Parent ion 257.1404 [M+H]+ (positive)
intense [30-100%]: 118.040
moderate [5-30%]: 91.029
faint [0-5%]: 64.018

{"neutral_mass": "256.1324", "candidate_formulas": "C14H16N4O (+2.8 ppm), C13H21ClN2O (-4.4 ppm), C9H16F4N4 (+7.9 ppm), C10H22ClFN2O2 (-8.8 ppm); 14 CHNOPSFCl formulas within 10 ppm", "formula": "C14H16N4O", "fragments": "118.040 C6H4N3+", "smiles": "n1c(C(=O)N2CC3CCCC3C2)ccc2nc[nH]c12", "instrument": "Bruker timsTOF Pro 2", "collision_energy": "60 eV", "ccs": "159.9"}
